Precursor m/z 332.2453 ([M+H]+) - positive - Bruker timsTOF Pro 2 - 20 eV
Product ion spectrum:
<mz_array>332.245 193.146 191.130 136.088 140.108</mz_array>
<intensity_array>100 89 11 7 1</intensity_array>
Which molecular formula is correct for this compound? C18H29N5O. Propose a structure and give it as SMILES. CN1CCN(c2ncc(CN3CCOC4(CCCC4)C3)cn2)CC1. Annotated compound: 9-{[2-(4-methylpiperazin-1-yl)pyrimidin-5-yl]methyl}-6-oxa-9-azaspiro[4.5]decane.
